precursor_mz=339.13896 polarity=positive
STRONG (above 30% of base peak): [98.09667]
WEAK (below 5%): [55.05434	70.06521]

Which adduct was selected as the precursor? [M+H]+. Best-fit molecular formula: C17H18N6S. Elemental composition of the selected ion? C17H19N6S+. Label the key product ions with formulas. 98.09667 C6H12N+, 70.06521 C4H8N+. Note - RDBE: 12. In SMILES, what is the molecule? n12nc(-c3cc4ccccc4[nH]3)sc1nnc2CN1CCCCC1. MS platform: Orbitrap ID-X. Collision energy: NCE 60.
